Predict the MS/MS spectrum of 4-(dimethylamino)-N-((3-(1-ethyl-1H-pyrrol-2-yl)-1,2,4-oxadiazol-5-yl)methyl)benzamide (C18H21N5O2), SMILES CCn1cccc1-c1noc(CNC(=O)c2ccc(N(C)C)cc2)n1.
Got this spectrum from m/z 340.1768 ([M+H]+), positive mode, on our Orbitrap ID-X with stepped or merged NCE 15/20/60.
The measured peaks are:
(42.034, 3) (C2H4N+); (79.054, 3) (C6H7+)
(105.057, 3) (C7H7N+); (120.080, 8) (C8H10N+)
(148.075, 100) (C9H10NO+); (205.097, 39)
